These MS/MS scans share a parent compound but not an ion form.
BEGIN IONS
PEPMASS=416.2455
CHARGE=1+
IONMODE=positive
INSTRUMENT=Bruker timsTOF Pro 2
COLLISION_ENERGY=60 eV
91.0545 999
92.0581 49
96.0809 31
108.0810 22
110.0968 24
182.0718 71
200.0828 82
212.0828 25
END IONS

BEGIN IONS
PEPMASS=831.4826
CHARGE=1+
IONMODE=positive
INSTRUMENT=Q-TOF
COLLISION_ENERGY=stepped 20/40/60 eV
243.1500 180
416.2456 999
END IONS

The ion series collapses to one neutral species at 415.2382 from 416.2455 as [M+H]+; 415.2377 from 831.4826 as [2M+H]+.
FORMULA	C25H29N5O
FRAGMENTS	from the [2M+H]+ precursor, 416.2456 C25H30N5O+, 243.1500 C15H19N2O+
SMILES	Cn1cc(NC(=O)N2CCC3(CCN(Cc4ccccc4)C3)C2)c(-c2ccccc2)n1
NAME	7-benzyl-N-(1-methyl-3-phenyl-1H-pyrazol-4-yl)-2,7-diazaspiro[4.4]nonane-2-carboxamide
